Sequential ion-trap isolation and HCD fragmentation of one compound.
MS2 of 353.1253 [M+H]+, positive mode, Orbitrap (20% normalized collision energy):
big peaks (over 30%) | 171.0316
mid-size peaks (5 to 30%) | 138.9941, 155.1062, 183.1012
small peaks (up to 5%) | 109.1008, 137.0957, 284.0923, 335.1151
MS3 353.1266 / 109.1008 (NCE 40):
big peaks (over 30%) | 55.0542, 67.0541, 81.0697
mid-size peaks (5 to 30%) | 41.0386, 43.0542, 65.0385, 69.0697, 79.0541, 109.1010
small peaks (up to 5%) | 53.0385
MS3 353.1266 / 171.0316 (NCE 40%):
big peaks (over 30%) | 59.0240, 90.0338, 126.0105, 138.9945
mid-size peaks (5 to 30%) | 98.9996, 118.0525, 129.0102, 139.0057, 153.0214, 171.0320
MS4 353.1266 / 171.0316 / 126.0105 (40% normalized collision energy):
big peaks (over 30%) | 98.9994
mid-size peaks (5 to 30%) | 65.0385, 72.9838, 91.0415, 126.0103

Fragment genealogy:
C17H22ClN2O4+, minus C9H9ClN2O4 gives C8H13+
C17H22ClN2O4+, minus C10H14O3 gives C7H8ClN2O+, minus CH3NO gives C6H5ClN+
{"formula": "C17H21ClN2O4", "smiles": "CC1(C(=O)O)CCC(C(=O)NNC(=O)c2ccccc2Cl)C1(C)C"}
